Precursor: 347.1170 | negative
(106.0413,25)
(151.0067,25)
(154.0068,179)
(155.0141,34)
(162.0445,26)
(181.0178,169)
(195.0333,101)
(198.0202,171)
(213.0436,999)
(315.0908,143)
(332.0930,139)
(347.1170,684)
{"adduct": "[M-H]-", "candidate_formulas": "C9H23ClFN6O3P (+0.3 ppm), C18H21ClN2O3 (+0.6 ppm), C13H18F6N2O2 (-8.5 ppm); 88 CHNOPSFCl formulas within 10 ppm", "formula": "C18H21ClN2O3", "fragments": "332.0930 C17H17ClN2O3-, 315.0908 C17H16ClN2O2-, 213.0436 C9H10ClN2O2-, 181.0178 C8H6ClN2O-, 154.0068 C7H5ClNO-", "smiles": "C(Nc1cc(Cl)ccc1OC)C(=O)NCCc1ccc(OC)cc1", "name": "2-[(5-chloro-2-methoxyphenyl)amino]-N-[2-(4-methoxyphenyl)ethyl]acetamide", "instrument": "Bruker timsTOF Pro 2", "collision_energy": "20/40/60 eV combined", "ccs": "188.2"}
